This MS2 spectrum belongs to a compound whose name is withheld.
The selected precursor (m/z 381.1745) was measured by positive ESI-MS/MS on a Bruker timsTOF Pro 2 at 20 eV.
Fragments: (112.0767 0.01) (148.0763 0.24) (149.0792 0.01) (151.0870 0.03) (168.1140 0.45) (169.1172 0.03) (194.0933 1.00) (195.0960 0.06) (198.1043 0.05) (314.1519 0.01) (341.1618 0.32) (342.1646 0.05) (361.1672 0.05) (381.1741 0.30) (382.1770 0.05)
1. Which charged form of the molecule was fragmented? [M+H]+
2. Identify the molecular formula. C18H22F2N4O3
3. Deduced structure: c1(CCNC(=O)N2CCC(c3nc(C)no3)CC2)ccccc1OC(F)F
